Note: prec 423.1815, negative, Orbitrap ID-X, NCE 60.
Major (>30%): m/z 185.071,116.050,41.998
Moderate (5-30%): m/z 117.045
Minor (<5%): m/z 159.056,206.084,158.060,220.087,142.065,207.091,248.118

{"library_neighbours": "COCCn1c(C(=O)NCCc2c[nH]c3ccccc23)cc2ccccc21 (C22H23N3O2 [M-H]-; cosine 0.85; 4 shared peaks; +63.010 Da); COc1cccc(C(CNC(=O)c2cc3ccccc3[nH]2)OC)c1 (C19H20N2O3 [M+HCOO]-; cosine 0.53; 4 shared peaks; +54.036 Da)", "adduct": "[M-H]-", "candidate_formulas": "C26H24N4O2 (-2.7 ppm), C13H31F3N6O2S2 (-3.4 ppm), C20H28F4O5 (+3.5 ppm), C22H20N10 (+3.6 ppm); 72 CHNOPSFCl formulas within 5 ppm", "formula": "C26H24N4O2", "fragments": "206.084 C14H10N2-; 185.071 C11H9N2O-; 159.056 C9H7N2O-; 117.045 C7H5N2-; 116.050 C8H6N-; 41.998 CNO-", "groups": "amide, methoxy, benzene ring, indole, imidazole", "name": "N-[1H-benzimidazol-2-yl(phenyl)methyl]-1-(2-methoxyethyl)-1H-indole-2-carboxamide", "smiles": "COCCn1c(C(=O)NC(c2ccccc2)c2nc3ccccc3[nH]2)cc2ccccc21"}
